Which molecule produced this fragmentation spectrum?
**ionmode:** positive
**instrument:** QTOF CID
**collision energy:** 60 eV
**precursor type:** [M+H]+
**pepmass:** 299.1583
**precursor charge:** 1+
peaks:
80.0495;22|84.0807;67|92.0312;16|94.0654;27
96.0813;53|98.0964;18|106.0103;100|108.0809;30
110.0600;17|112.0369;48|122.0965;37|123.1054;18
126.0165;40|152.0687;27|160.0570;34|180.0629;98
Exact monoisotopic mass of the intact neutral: 298.1504. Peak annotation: 180.0629 C7H9F3NO+, 106.0103 C3H2F2NO+, 84.0807 C5H10N+. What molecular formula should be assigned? C12H21F3N2O3. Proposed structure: COCC(O)CN1CCCC(C(=O)NCC(F)(F)F)C1.
